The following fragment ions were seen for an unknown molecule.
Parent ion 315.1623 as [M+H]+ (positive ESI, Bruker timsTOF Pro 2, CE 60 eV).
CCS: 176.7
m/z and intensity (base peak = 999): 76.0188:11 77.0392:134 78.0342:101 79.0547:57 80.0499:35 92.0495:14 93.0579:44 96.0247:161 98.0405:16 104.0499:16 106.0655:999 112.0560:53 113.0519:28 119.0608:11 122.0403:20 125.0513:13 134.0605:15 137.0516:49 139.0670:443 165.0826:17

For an [M+H]+ ion, the uncharged species has mass 315.1623 - 1.0073 = 314.1550 Da.
35 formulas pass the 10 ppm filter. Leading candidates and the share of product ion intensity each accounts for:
C14H20F2N4O2 -1.3 ppm, 100%
C17H19FN4O +2.3 ppm, 100%
C15H24FN2O2P -2.9 ppm, 100%
C10H16F2N10 +7.2 ppm, 100%
No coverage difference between C17H19FN4O and C10H16F2N10 was observed; formula = C17H19FN4O (+2.3 ppm, RDBE 10).
Formulas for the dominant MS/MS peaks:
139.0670 C7H8FN2+, loss of C10H12N2O
137.0516 C7H6FN2+, loss of C10H14N2O
106.0655 C7H8N+, loss of C10H12FN3O
96.0247 C5H3FN+, loss of C12H17N3O
80.0499 C5H6N+, loss of C12H14FN3O
78.0342 C5H4N+, loss of C12H16FN3O
Which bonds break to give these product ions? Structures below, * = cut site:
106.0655 *CCc1ccncc1
96.0247 *c1ccc(F)cn1
80.0499 *c1ccncc1
78.0342 *c1ccncc1
Conclusion: 1-[4-(5-fluoropyridin-2-yl)piperazin-1-yl]-3-(pyridin-4-yl)propan-1-one, C17H19FN4O, O=C(CCc1ccncc1)N1CCN(c2ccc(F)cn2)CC1.
